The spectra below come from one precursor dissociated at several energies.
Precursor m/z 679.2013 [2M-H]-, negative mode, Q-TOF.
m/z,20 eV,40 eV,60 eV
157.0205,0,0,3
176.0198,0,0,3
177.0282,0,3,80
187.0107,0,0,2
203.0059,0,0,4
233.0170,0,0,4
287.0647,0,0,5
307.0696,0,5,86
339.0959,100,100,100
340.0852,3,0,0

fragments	339.0959 C16H14F3N2O3-, 307.0696 C15H10F3N2O2-, 177.0282 C6H4F3N2O-
formula	C16H15F3N2O3
smiles	COC(Cc1ccccc1)C(=O)Nc1cc(C(F)(F)F)c[nH]c1=O
